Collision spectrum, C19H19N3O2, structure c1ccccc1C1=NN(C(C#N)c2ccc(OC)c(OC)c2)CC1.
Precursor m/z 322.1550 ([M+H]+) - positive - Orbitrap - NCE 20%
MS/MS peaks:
130.0647=2% <C9H8N+>
145.0756=8% <C9H9N2+>
146.0834=69% <C9H10N2+>
176.0703=78% <C10H10NO2+>
184.0866=100% <C11H10N3+>
290.1289=5% <C18H16N3O+>
322.1545=3% <C19H20N3O2+>
